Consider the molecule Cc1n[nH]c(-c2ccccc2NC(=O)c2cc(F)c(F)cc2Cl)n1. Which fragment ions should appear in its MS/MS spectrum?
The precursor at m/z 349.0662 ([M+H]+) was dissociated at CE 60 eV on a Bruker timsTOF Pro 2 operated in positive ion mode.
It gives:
+++, 30-100%: m/z 146.981 [C6H2ClF2+],174.976 [C7H2ClF2O+],174.988
++, 5-30%: m/z 96.984,112.012 [C6H2F2+]
+, 0-5%: m/z 90.034 [C6H4N+]
